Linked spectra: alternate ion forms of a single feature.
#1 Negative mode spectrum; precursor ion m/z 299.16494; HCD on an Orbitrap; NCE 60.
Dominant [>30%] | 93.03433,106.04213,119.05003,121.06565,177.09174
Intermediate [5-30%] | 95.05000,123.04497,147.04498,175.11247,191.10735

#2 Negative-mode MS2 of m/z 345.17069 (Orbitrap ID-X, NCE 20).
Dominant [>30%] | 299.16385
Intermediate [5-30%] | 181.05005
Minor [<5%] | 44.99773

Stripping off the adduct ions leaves 300.1722 from 299.16494 as [M-H]-, 300.1725 from 345.17069 as [M+HCOO]-.
{"formula": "C19H24O3", "fragments": "from the [M+HCOO]- precursor, 299.16385 C19H23O3-", "name": "(+)-Centrolobol", "smiles": "Oc1ccc(CCCCC(O)CCc2ccc(O)cc2)cc1", "reported_from": "Parthenocissus tricuspidata, Acer maximowiczianum, Centrolobium tomentosum and others"}
